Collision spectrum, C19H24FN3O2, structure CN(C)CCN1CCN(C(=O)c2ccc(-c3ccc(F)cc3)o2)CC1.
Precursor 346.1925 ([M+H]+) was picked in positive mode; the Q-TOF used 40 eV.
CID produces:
strong (>30%): 189.0353
medium (5-30%): 72.0812 133.0456 258.0936 301.1354
